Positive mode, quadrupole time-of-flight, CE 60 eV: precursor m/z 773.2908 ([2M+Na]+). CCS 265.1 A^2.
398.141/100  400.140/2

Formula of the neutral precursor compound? C20H25NO4S.
